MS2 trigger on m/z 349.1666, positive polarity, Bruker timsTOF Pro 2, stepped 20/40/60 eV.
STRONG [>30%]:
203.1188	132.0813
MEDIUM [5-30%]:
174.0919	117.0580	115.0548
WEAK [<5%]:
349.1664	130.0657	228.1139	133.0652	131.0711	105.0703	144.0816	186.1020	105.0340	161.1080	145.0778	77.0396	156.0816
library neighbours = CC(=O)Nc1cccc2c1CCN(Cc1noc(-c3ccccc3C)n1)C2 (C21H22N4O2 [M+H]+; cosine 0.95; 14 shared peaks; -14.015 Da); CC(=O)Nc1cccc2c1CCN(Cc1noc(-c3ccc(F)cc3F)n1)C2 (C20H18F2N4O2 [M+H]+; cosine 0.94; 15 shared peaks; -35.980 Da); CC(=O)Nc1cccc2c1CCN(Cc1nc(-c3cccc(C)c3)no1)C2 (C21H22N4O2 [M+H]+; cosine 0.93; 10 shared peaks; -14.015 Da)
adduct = [M+H]+
neutral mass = 348.1586
candidate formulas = C20H20N4O2 (+2.0 ppm), C12H21F5N4O2 (+2.5 ppm), C9H26ClFN8OS (-8.5 ppm); 63 CHNOPSFCl formulas within 10 ppm
formula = C20H20N4O2
fragments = 203.1188 C12H15N2O+, 174.0919 C11H12NO+, 132.0813 C9H10N+
groups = amide, tertiary amine, benzene ring
smiles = CC(=O)Nc1cccc2c1CCN(Cc1noc(-c3ccccc3)n1)C2
